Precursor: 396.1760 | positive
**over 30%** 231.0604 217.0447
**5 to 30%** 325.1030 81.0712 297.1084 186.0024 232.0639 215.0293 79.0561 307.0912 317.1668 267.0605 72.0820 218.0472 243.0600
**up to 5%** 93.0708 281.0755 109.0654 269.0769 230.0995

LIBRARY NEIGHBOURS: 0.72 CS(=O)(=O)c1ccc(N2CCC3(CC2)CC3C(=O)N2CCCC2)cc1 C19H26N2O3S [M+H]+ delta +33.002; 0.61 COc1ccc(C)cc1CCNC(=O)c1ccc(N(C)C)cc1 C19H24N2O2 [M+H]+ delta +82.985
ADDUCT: [M+H]+
NEUTRAL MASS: 395.1679
FORMULA: C19H26FN3O3S
FRAGMENTS: 325.1030 C15H18FN2O3S+, 307.0912 C15H16FN2O2S+, 297.1084 C14H18FN2O2S+, 267.0605 C12H12FN2O2S+, 243.0600 C10H12FN2O2S+, 186.0024 C7H5FNO2S+, 81.0712 C6H9+, 72.0820 C4H10N+
GROUPS: amide, aniline nitrogen, sulfonamide, benzene ring, piperidine, aryl fluoride
SMILES: CNS(=O)(=O)c1ccc(N2CCC3(CC2)CC3C(=O)N(C)C2CC2)c(F)c1
INSTRUMENT: Bruker timsTOF Pro 2
COLLISION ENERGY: 40 eV
CCS: 195.8
